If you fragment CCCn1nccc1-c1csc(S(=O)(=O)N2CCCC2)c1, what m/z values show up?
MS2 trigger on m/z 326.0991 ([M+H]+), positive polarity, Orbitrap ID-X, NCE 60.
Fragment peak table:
70.065 (679), 134.027 (361), 149.016 (223), 150.024 (520), 151.032 (496), 163.032 (999), 164.040 (181), 220.090 (331)
